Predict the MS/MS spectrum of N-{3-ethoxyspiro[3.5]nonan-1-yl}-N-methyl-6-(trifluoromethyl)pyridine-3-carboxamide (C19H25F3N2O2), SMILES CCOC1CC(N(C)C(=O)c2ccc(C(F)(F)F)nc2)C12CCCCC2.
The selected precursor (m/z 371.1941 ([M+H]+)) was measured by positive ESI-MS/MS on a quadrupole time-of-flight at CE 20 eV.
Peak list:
<peaks>
79.0548 4
85.0652 3
93.0707 8
121.1020 52
139.1126 3
167.1442 15
174.0173 22
187.0488 3
205.0597 11
217.0593 54
243.0748 4
325.1529 76
371.1949 100
</peaks>
CCS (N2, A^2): 187.5
